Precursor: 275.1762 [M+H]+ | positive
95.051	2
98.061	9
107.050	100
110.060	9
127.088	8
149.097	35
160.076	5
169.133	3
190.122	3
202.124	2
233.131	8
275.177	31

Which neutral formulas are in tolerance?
C9H22N8S (+0.4 ppm), C13H23FN2O3 (-1.3 ppm), C16H22N2O2 (+2.9 ppm), C15H27ClO2 (-3.8 ppm), C11H22F4N2O (+7.6 ppm); 9 CHNOPSFCl formulas within 10 ppm
Elemental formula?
C16H22N2O2
Can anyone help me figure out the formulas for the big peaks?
233.131 C13H17N2O2+, 160.076 C10H10NO+, 149.097 C10H13O+, 127.088 C6H11N2O+, 110.060 C6H8NO+, 107.050 C7H7O+, 98.061 C5H8NO+
Proposed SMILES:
CCc1ncc(CNCc2ccc(OC(C)C)cc2)o1
Which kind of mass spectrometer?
Bruker timsTOF Pro 2
Energy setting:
20 eV
Collision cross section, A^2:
164.8
